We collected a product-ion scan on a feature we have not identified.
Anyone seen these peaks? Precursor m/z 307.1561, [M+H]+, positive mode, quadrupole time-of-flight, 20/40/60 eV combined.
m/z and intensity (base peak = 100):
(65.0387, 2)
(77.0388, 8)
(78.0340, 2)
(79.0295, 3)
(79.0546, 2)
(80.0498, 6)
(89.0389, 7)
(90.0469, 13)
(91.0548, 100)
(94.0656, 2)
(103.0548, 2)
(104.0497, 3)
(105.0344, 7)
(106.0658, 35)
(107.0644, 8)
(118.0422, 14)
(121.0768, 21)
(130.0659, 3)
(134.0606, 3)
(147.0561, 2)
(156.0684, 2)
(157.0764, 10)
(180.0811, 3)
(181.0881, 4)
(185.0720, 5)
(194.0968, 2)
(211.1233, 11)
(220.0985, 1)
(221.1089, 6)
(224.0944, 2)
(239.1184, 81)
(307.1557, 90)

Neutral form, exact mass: 306.1481. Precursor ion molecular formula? C18H19N4O+. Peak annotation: 239.1184 C15H15N2O+, 121.0768 C7H9N2+, 106.0658 C7H8N+, 91.0548 C7H7+, 90.0469 C7H6+. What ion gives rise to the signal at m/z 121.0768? C7H9N2+. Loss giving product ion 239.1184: C3H4N2. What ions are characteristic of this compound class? 105.0344 = benzoyl, 91.0548 = benzyl/tropylium, 77.0388 = phenyl. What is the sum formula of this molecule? C18H18N4O. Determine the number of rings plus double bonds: 12. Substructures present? amide; benzene ring; pyridine; pyrazole. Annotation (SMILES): c1cc(Cn2cccn2)ccc1C(=O)NC(C)c1ccncc1.
